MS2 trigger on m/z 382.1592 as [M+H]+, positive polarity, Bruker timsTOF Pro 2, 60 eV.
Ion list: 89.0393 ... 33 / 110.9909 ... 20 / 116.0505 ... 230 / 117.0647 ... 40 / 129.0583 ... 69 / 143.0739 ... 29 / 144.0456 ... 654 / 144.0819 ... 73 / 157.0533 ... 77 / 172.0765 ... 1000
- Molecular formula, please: C21H23N3O2S
- Propose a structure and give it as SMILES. CCn1cc(C(=O)N2CCC(NC(=O)c3ccsc3)CC2)c2ccccc21
